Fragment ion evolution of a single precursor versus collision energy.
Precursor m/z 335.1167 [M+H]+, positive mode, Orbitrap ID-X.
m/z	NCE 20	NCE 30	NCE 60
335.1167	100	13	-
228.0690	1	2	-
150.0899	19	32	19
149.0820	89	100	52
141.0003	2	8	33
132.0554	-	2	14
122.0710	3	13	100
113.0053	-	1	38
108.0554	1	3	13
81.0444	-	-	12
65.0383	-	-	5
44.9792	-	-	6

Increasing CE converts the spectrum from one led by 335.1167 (C15H19N4O3S+) to one led by 122.0710 (C6H8N3+).
Anyone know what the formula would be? C15H18N4O3S
Propose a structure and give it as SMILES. CCOc1ccccc1S(=O)(=O)NCCn1ccn2nccc12
